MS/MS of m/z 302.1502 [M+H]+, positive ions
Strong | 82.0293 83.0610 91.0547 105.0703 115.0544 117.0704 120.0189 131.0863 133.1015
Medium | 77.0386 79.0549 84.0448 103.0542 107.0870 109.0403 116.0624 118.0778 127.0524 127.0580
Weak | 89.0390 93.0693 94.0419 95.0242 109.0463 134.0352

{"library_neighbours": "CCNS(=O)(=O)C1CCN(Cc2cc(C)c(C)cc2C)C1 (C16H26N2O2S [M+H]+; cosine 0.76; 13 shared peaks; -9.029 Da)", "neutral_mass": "301.1426", "formula": "C16H19N3O3", "precursor_ion": "C16H20N3O3+", "fragments": "117.0704 C9H9+; 105.0703 C8H9+; 83.0610 C4H7N2+", "smiles": "O=C(NC(C)c1cc(C)cc(C)c1)c1c(C(=O)O)cnn1C", "instrument": "Bruker timsTOF Pro 2", "collision_energy": "60 eV", "ccs": "180.4"}
